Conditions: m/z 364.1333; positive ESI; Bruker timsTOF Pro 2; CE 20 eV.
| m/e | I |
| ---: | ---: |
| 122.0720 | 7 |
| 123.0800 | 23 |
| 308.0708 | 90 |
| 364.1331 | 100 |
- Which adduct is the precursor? [M+H]+
- From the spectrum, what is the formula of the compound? C17H21N3O4S
- For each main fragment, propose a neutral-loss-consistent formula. 308.0708 C13H14N3O4S+; 122.0720 C6H8N3+
- Structure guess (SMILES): CCC(C)n1ncc(NS(=O)(=O)c2ccc(C(=O)O)cc2)c1C1CC1
